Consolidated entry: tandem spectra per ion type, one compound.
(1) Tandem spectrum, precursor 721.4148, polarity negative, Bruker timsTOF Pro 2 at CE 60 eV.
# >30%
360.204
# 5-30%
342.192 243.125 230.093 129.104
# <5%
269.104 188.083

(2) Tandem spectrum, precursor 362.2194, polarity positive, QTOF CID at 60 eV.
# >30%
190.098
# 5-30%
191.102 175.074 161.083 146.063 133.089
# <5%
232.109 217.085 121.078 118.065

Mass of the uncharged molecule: 361.2110 from 721.4148 as [2M-H]-, 361.2121 from 362.2194 as [M+H]+.
Q: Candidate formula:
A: C18H27N5O3
Q: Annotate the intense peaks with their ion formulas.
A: from the [2M-H]- precursor, 360.204 C18H26N5O3-; 243.125 C13H15N4O-; 230.093 C12H12N3O2-; 129.104 C6H13N2O-
Q: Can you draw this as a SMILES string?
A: Cc1nc2c(c(C)c1CCC(=O)NCC(=O)NC(C)(C)C)c(=O)[nH]n2C
